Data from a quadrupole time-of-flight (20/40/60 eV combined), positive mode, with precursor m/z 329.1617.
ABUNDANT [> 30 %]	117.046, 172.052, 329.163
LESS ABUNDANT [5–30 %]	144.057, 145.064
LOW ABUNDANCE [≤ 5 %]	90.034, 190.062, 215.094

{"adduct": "[M+H]+", "formula": "C17H20N4O3", "name": "7-[3-(oxolan-2-yl)morpholine-4-carbonyl]quinazolin-4-amine", "smiles": "Nc1ncnc2cc(C(=O)N3CCOCC3C3CCCO3)ccc12"}
